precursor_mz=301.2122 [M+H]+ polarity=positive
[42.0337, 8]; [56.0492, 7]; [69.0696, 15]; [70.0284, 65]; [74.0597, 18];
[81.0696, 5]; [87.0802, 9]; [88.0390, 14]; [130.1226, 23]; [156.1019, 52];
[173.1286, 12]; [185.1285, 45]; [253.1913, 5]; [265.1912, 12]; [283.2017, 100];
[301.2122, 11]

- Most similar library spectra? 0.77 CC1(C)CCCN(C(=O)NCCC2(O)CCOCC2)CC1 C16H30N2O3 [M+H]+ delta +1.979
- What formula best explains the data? C15H28N2O4
- Enter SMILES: C1COC(C(C)C)CN1C(=O)NCCC1(O)CCOCC1
- Which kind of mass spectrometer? Orbitrap ID-X
- Energy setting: NCE 15/20/60 merged
